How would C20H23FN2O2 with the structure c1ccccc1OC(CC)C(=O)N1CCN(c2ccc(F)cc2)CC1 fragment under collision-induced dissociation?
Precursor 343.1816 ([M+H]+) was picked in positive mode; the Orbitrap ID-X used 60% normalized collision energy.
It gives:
181.1134 : 0.107 / 178.0899 : 0.054 / 164.0868 : 0.031 / 150.0710 : 0.091 / 138.0710 : 0.343 / 137.0631 : 0.048 / 136.0554 : 0.051 / 135.0800 : 0.320 / 122.0396 : 0.063 / 107.0487 : 1.000 / 105.0443 : 0.072 / 98.0960 : 0.075 / 95.0487 : 0.255 / 79.0538 : 0.081 / 77.0382 : 0.076 / 56.0492 : 0.055
